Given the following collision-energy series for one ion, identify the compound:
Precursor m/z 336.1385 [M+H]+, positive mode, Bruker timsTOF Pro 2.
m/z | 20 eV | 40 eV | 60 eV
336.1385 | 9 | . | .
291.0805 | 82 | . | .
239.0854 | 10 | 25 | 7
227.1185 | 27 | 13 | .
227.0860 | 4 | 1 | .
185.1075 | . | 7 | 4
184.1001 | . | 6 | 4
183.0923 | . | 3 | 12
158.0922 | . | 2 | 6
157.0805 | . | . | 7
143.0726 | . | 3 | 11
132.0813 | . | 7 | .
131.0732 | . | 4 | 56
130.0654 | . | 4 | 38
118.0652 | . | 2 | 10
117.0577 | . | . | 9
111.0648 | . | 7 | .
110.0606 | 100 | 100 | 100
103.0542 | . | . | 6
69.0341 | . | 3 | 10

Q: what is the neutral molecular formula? C16H21N3O3S. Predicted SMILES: CCNS(=O)(=O)c1ccc2c(c1)N(Cc1nc(C)c(C)o1)CC2.
